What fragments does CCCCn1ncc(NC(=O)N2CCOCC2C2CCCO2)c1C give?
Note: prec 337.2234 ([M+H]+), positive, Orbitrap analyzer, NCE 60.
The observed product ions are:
intense, over 30%: [124.050 [C5H6N3O+], 180.113 [C9H14N3O+]]
moderate, 5 to 30%: [57.070 [C4H9+], 81.044 [C4H5N2+], 97.065 [C6H9O+], 114.091 [C6H12NO+]]
faint, up to 5%: [41.038 [C3H5+], 44.049 [C2H6N+], 55.029 [C2H3N2+], 69.070 [C5H9+], 71.049 [C4H7O+], 82.052 [C4H6N2+], 86.060 [C4H8NO+], 94.065 [C6H8N+], 96.081 [C6H10N+], 158.118 [C8H16NO2+]]
